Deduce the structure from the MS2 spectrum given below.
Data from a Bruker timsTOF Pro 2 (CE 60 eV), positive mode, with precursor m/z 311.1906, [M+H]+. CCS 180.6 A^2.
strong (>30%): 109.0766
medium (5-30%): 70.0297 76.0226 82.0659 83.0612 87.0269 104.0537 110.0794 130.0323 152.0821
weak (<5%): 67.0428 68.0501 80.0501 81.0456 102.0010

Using [M+H]+, the arithmetic 311.1906 - 1.0073 gives 310.1833 Da for M.
Accurate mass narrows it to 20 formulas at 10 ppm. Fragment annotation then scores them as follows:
C15H26N4OS +1.9 ppm, 97%
C8H23FN10S +6.9 ppm, 91%
C17H24F2N2O -7.6 ppm, 87%
m/z 70.0297 fits C15H26N4OS (as C3H4NO+) and rules out C8H23FN10S.
On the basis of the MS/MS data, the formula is C15H26N4OS (+1.9 ppm; 5 rings and double bonds).
Peak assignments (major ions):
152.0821 C7H10N3O+, loss of C8H17NS
130.0323 C5H8NOS+, loss of C10H19N3
109.0766 C6H9N2+, loss of C9H18N2OS
104.0537 C4H10NS+, loss of C11H17N3O
87.0269 C4H7S+, loss of C11H20N4O
83.0612 C4H7N2+, loss of C11H20N2OS
70.0297 C3H4NO+, loss of C12H23N3S
Fragmentation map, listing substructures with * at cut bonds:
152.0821 *C(=O)NC(C)c1cn(*)nc1C
130.0323 *C(=O)N1CCSCC1
109.0766 *C(C)c1cn(*)nc1C
104.0537 *N1CCSCC1
Output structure Cc1nn(C(C)(C)C)cc1C(C)NC(=O)N1CCSCC1, formula C15H26N4OS.
